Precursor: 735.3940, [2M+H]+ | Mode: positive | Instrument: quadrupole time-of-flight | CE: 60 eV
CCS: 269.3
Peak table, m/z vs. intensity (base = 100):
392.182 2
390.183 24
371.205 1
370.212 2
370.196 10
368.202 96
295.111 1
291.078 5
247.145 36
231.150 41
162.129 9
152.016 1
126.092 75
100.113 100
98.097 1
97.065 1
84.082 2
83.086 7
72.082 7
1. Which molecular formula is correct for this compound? C18H29N3O3S
2. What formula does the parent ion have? C36H59N6O6S2+
3. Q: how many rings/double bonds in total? 6
4. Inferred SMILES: C(=O)(NCc1ccc(S(=O)(=O)N(CC)CC)cc1)N1CCC(C)CC1
